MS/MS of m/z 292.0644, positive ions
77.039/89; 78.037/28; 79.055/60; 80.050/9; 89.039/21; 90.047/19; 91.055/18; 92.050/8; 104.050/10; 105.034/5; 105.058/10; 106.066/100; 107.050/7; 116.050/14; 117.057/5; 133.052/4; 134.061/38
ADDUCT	[M+H]+
NEUTRAL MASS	291.0565
FORMULA	C14H13NO4S
FRAGMENTS	134.061 C8H8NO+, 106.066 C7H8N+, 89.039 C7H5+, 79.055 C6H7+, 77.039 C6H5+
DIAGNOSTIC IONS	91.055 = benzyl/tropylium; 77.039 = phenyl
SMILES	NC(=O)c1cccc(CS(=O)(=O)c2ccc(O)cc2)c1
INSTRUMENT	Bruker timsTOF Pro 2
COLLISION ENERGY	60 eV
CCS	171.4
